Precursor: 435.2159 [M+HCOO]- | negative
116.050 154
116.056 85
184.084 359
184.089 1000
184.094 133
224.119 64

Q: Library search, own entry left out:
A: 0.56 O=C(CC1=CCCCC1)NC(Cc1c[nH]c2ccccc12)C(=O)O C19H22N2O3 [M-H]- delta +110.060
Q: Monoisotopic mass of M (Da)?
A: 390.2168
Q: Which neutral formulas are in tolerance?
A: C22H26N6O (+2.3 ppm), C20H36FO2PS (+4.9 ppm), C18H32ClFN4O2 (-5.3 ppm), C19H32F2N2O2S (+6.3 ppm), C14H33ClF2N6S (+8.4 ppm); 61 CHNOPSFCl formulas within 10 ppm
Q: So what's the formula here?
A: C22H26N6O
Q: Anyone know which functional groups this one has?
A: lactam, benzene ring, pyrazole, pyrimidine
Q: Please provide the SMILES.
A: Cc1c(C2C(CNc3ccnc(Cc4ccccc4)n3)CC(=O)N2C)cnn1C
Q: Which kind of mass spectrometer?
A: Bruker timsTOF Pro 2
Q: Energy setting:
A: 60 eV
Q: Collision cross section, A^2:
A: 201.4
